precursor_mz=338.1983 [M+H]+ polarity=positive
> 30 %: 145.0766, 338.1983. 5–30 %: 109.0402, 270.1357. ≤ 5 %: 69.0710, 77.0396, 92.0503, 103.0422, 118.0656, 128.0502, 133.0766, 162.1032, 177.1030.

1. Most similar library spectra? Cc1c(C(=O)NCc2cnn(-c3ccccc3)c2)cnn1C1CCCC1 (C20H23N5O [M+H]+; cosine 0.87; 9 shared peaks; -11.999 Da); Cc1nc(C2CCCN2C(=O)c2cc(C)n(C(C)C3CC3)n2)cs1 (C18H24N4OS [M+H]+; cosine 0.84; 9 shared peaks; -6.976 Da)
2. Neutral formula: C19H23N5O
3. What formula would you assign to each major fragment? 270.1357 C14H16N5O+; 177.1030 C10H13N2O+; 162.1032 C9H12N3+; 145.0766 C9H9N2+; 109.0402 C5H5N2O+
4. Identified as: 1-(1-cyclopropylethyl)-5-methyl-N-[(1-methyl-1H-1,3-benzodiazol-2-yl)methyl]-1H-pyrazole-3-carboxamide
5. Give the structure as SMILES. Cc1cc(C(=O)NCc2nc3ccccc3n2C)nn1C(C)C1CC1
6. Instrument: Bruker timsTOF Pro 2
7. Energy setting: 20/40/60 eV combined
8. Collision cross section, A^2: 190.1
